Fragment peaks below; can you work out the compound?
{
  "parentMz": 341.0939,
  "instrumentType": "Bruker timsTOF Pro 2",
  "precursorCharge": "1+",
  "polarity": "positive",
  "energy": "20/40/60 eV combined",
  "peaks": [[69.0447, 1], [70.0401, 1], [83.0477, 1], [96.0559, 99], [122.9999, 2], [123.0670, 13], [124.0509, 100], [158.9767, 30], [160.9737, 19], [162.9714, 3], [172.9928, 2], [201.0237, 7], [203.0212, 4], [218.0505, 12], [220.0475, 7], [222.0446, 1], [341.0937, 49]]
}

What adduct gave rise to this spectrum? [M+H]+
From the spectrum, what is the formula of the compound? C15H18Cl2N4O
SMILES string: CC(C)(CNC(=O)CCc1nnc[nH]1)c1ccc(Cl)c(Cl)c1
